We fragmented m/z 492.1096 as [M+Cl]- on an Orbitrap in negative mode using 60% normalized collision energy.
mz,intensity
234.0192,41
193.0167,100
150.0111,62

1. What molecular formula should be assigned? C23H24ClN3O5
2. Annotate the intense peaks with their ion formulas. 193.0167 C9H6ClN2O-; 150.0111 C8H5ClN-
3. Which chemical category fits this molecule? Indolecarboxylic acids and derivatives
4. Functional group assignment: amide, alcohol, benzene ring, indole, pyrrolidine, aryl chloride
5. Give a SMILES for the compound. O=C(NC(Cc1ccccc1)C(O)C(=O)N1CC(O)C(O)C1)c1cc2cc(Cl)ccc2[nH]1
6. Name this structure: Ingliforib
